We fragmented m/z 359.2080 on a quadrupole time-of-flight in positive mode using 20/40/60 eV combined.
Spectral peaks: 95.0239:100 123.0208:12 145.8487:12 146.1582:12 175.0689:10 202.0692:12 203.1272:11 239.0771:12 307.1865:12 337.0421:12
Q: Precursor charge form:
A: [M+H]+
Q: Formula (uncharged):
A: C19H26N4O3
Q: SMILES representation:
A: COC1CC(COc2cccnc2)N(C(=O)c2cnn(CC(C)C)c2)C1
